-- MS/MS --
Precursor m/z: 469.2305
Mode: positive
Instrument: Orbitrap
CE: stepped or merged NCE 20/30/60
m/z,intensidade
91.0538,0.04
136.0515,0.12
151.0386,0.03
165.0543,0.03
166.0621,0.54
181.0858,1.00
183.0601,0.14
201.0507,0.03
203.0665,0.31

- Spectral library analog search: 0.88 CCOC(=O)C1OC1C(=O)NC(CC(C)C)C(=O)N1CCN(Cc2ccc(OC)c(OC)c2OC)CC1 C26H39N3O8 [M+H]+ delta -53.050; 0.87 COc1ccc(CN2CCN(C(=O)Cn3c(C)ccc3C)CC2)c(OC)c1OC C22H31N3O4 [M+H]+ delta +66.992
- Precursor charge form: [M+H]+
- Neutral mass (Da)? 468.2224
- Candidate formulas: C28H34FO3P (+0.6 ppm), C19H37N2O9P (-0.9 ppm), C27H30F2N2O3 (+1.7 ppm), C29H37ClOS (-4.6 ppm); 95 CHNOPSFCl formulas within 5 ppm
- So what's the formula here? C27H30F2N2O3
- Can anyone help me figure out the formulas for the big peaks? 203.0665 C13H9F2+, 181.0858 C10H13O3+, 166.0621 C9H10O3+
- Telltale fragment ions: 91.0538 = benzyl/tropylium
- Please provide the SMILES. COc1ccc(CN2CCN(C(c3ccc(F)cc3)c3ccc(F)cc3)CC2)c(OC)c1OC
- What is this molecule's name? lomerizine
